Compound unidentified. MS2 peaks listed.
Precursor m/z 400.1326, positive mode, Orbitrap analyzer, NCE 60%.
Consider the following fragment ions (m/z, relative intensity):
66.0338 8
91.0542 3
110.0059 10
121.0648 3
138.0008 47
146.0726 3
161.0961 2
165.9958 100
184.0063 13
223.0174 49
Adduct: [M+H]+
Neutral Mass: 399.1253
Precursor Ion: C20H22N3O4S+
Fragments: 223.0174 C9H7N2O3S+, 165.9958 C7H4NO2S+, 66.0338 C4H4N+
Diagnostic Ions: 91.0542 = benzyl/tropylium
Formula: C20H21N3O4S
Rdbe: 12
Groups: amide; methoxy; benzene ring; pyrrolidine; thiophene; pyrimidine
Smiles: COc1ccc(C2CCCN2C(=O)c2cc3c(=O)n(C)c(=O)n(C)c3s2)cc1
